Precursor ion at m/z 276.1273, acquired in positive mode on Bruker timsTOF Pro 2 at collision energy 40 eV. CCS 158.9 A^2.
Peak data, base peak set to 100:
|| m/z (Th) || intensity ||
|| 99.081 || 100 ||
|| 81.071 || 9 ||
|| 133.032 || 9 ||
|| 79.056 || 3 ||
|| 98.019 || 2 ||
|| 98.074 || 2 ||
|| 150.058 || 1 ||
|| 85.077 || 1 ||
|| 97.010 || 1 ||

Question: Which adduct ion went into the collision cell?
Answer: [M+H]+
Question: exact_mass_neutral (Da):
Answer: 275.1191
Question: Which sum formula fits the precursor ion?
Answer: C12H22NO4S+
Question: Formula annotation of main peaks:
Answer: 133.032 C5H9O2S+, 99.081 C6H11O+, 81.071 C6H9+
Question: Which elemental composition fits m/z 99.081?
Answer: C6H11O+
Question: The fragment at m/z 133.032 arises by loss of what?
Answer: C7H13NO2
Question: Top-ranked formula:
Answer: C12H21NO4S
Question: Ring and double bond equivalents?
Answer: 3
Question: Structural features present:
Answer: amide
Question: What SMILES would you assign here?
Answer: CC1CC(C)C(C(=O)NC2(C)CCS(=O)(=O)C2)O1
